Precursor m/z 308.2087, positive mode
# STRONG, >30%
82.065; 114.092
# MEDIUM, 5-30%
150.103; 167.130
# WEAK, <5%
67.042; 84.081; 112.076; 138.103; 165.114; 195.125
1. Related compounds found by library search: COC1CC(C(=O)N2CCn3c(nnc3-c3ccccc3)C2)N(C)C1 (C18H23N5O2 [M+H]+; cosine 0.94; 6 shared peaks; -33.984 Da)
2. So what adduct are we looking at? [M+H]+
3. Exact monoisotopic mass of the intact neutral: 307.2008
4. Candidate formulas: C12H26FN5O3 (-1.8 ppm), C15H25N5O2 (+1.9 ppm), C13H30N3O3P (-3.4 ppm); 10 CHNOPSFCl formulas within 10 ppm
5. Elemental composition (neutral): C15H25N5O2
6. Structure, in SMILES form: n1nc(CNC(=O)C2CC(OC)CN2C)n2c1CCCCC2
7. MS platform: Bruker timsTOF Pro 2
8. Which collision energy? 40 eV
9. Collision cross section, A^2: 171.0
